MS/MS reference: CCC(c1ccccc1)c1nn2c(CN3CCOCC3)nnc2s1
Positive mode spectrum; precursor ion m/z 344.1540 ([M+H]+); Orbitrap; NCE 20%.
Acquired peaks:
100.075 1.00 (C5H10NO+)
134.060 0.09
202.122 0.06
237.079 0.40
257.085 0.09 (C13H13N4S+)
344.153 0.28 (C17H22N5OS+)
